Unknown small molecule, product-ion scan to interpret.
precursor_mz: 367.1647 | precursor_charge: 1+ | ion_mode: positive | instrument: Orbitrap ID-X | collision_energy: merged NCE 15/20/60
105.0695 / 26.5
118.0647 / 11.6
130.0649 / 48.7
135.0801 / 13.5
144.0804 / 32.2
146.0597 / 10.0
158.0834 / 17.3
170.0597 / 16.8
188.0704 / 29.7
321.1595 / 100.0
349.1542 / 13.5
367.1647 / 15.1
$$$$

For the [M+H]+ case the neutral comes to 367.1647 - 1.0073 = 366.1574 Da.
Neutral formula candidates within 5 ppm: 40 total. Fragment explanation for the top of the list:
C16H23ClN6O2 +0.9 ppm, 100%
C21H22N2O4 -1.5 ppm, 100%
C14H22N8O2S -3.3 ppm, 100%
Rather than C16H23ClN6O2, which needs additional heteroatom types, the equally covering C21H22N2O4 is selected (-1.5 ppm, RDBE 12).
Main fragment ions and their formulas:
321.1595 C20H21N2O2+, loss of formic acid (or H2O + CO) (CH2O2)
188.0704 C11H10NO2+, loss of C10H13NO2
170.0597 C11H8NO+, loss of C10H15NO3
158.0834 C10H10N2+, loss of C11H13O4
144.0804 C10H10N+, loss of C11H13NO4
130.0649 C9H8N+, loss of C12H15NO4; indolylmethyl (quinolinium)
105.0695 C8H9+, loss of C13H14N2O4
Cleavage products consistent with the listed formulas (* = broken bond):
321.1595 *C(Cc1c[nH]c2ccccc12)NC(=O)COc1cc(C)ccc1C
188.0704 *C(Cc1c[nH]c2ccccc12)C(=O)O
170.0597 *C(=O)C(*)Cc1c[nH]c2ccccc12
158.0834 *NC(*)Cc1c[nH]c2ccccc12
Conclusion: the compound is Cc1ccc(C)c(OCC(=O)NC(Cc2c[nH]c3ccccc23)C(=O)O)c1, formula C21H22N2O4.
